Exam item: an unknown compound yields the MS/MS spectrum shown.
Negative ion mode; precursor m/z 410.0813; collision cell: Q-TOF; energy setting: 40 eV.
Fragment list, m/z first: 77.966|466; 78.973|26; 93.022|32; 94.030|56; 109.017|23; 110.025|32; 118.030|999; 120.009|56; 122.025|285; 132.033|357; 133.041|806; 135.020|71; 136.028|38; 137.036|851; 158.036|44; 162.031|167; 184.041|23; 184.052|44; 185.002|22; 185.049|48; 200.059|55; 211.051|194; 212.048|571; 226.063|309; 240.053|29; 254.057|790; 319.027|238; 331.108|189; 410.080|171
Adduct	[M-H]-
Formula	C20H17N3O5S
Rdbe	14
Smiles	Cc1oc(S(N)(=O)=O)cc1-c1nc(-c2ccccc2OCc2ccccc2)no1
